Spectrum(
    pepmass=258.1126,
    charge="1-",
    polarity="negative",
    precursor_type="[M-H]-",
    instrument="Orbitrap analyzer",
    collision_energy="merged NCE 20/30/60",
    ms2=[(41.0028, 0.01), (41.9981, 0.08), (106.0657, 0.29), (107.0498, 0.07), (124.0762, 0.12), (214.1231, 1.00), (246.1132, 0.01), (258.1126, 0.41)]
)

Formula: C15H17NO3
Smiles: Cc1ccc(NC(=O)C2C3CCCC32)cc1C(=O)O
